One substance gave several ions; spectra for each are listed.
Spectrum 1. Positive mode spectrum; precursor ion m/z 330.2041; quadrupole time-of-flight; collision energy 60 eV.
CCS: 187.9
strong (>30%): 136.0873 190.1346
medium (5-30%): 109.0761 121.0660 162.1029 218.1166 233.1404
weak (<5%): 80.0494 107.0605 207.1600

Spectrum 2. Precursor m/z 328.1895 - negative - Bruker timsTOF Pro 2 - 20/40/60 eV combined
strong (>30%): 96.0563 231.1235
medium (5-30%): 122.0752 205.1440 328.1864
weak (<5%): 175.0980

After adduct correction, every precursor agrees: 329.1968 from 330.2041 as [M+H]+, 329.1968 from 328.1895 as [M-H]-.
formula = C16H23N7O
fragments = from the [M+H]+ precursor, 233.1404 C12H17N4O+, 190.1346 C11H16N3+, 162.1029 C9H12N3+, 136.0873 C7H10N3+, 109.0761 C6H9N2+
smiles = c1(NC(=O)NC2CCN(c3cc(CC)ncn3)CC2)cnn(C)c1
